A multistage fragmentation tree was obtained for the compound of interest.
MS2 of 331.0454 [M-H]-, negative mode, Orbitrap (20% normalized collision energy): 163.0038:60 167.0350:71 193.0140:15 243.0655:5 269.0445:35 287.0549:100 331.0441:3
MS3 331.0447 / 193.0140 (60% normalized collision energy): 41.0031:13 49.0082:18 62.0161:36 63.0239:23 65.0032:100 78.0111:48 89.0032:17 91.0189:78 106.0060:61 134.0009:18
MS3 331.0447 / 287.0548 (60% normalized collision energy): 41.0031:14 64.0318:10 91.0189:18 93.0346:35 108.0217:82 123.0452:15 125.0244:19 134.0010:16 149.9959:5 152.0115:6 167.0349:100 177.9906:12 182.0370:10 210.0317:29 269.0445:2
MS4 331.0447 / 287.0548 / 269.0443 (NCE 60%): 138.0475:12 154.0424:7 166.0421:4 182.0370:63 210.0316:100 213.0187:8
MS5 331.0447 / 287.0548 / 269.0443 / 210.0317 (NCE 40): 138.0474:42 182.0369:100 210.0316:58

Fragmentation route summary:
C16H11O8-, minus C7H6O3 gives C9H5O5-
C16H11O8-, minus CO2 gives C15H11O6-, minus H2O gives C15H9O5-, minus C2H3O2 gives C13H6O3-
- Formula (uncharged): C16H12O8
- Structure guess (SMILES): COC(=O)c1cc(O)c(C(=O)c2c(O)cccc2C(=O)O)c(O)c1
